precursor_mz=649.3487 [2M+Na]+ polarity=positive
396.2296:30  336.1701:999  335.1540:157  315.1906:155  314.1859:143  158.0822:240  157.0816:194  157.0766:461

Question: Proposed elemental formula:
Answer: C18H23N3O2
Question: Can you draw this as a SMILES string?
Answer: CC(C)C1OCCC1C(=O)NCc1nccn1-c1ccccc1
Question: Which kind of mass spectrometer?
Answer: Bruker timsTOF Pro 2
Question: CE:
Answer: 60 eV
Question: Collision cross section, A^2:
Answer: 257.7
